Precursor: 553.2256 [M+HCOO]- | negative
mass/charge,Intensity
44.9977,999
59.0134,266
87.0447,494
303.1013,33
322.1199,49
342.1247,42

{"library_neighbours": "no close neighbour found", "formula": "C27H34F2O7", "fragments": "87.0447 C4H7O2-; 59.0134 C2H3O2-; 44.9977 CHO2-", "diagnostic_ions": "59.0134 = acetate or sugar cross-ring ion", "smiles": "CCCC(=O)OC1(C(=O)COC(C)=O)CCC2C3CC(F)C4=CC(=O)C=CC4(C)C3(F)C(O)CC21C", "name": "difluprednate", "instrument": "Orbitrap ID-X", "collision_energy": "NCE 60%"}
